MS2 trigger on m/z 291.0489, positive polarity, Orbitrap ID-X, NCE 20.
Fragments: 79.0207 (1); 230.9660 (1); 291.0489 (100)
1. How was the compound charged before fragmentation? [M+H-H2O]+
2. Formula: C14H17BrN2O
3. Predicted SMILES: CN1CCCC1C(O)c1c[nH]c2ccc(Br)cc12
